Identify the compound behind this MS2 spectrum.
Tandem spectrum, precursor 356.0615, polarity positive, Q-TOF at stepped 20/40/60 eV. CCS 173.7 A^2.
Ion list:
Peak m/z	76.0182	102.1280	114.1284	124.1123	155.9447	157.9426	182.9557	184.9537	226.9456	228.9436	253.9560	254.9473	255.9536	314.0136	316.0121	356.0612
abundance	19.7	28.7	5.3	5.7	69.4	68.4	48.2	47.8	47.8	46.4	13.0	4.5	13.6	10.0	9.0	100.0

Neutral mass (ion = [M+H]+): 356.0615 - 1.0073 = 355.0542 Da.
Elemental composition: C14H18BrN3O3, +3.0 ppm, RDBE 7.
MS2 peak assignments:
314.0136 C11H13BrN3O3+, loss of propene (C3H6)
253.9560 C8H5BrN3O2+, loss of C6H14O
226.9456 C7H4BrN2O2+, loss of C7H15NO
182.9557 C6H4BrN2+, loss of C8H15NO3
102.1280 C6H16N+, loss of C8H3BrN2O3
Give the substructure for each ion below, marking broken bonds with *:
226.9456 *Cn1c(=O)oc2cc(Br)cnc21
102.1280 *N(CCC)CCC
Output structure CCCN(CCC)C(=O)Cn1c(=O)oc2cc(Br)cnc21, formula C14H18BrN3O3.
